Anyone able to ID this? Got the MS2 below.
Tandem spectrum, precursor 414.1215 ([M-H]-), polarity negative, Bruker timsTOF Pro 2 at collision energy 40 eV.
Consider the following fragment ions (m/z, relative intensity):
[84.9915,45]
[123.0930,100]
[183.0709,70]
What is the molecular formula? C17H20F3N5O2S
What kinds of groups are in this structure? amide, thioether, benzene ring, trifluoromethyl
2D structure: O=C(CSc1nnnn1C1CCCCC1)NCc1ccccc1OC(F)(F)F
What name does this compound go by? 2-[(1-cyclohexyl-1H-1,2,3,4-tetrazol-5-yl)sulfanyl]-N-{[2-(trifluoromethoxy)phenyl]methyl}acetamide
